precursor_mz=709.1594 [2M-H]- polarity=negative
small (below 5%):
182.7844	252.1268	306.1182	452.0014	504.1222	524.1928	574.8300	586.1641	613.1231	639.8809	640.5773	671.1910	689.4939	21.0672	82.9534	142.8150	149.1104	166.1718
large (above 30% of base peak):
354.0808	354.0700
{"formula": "C17H14ClN5O2", "instrument": "Bruker timsTOF Pro 2", "collision_energy": "40 eV", "ccs": "268.4"}
